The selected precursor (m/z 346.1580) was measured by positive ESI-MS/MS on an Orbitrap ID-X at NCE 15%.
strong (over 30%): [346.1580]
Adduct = [M+H]+
Candidate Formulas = C18H23N3O2S (-1.1 ppm), C9H25FN7O2PS (-1.4 ppm), C13H26F2NO5P (-2.7 ppm); 27 CHNOPSFCl formulas within 5 ppm
Formula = C18H23N3O2S
